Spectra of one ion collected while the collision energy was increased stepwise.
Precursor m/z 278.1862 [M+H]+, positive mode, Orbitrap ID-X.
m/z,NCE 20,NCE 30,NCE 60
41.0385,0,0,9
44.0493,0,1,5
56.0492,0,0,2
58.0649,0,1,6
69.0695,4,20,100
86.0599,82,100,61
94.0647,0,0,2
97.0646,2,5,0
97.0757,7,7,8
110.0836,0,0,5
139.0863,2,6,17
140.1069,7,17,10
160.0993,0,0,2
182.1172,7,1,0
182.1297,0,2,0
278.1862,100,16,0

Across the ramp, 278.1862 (C15H24N3O2+) is the base peak at the low end and 69.0695 (C5H9+) at the high end.
{"fragments": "140.1069 C8H14NO+, 139.0863 C7H11N2O+, 86.0599 C4H8NO+, 69.0695 C5H9+", "formula": "C15H23N3O2", "smiles": "Cc1n[nH]c(C)c1C1COCCN1C(=O)C1CCCC1"}
